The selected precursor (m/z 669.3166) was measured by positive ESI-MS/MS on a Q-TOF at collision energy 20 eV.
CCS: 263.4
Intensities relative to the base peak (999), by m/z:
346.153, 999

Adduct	[2M+Na]+
Neutral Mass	323.1634
Formula	C19H21N3O2
Fragments	346.153 C19H21N3NaO2+
